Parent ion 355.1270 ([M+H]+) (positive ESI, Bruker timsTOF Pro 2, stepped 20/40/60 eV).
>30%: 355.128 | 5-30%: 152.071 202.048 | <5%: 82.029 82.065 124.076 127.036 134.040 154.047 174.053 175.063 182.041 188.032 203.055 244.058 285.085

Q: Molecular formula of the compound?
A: C17H17F3N2O3
Q: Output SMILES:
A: Cc1noc(C(C)C)c1C(=O)N1CCOc2c1cccc2C(F)(F)F
